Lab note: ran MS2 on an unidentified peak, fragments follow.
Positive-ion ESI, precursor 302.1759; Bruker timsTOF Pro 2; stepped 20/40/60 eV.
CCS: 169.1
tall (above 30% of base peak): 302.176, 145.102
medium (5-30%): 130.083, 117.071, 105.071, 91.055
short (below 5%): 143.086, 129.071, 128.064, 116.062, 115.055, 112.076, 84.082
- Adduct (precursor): [M+H]+
- From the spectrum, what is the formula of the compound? C18H23NO3
- SMILES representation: CC1(C(=O)N2CCC(C(=O)O)CC2)CCCc2ccccc21
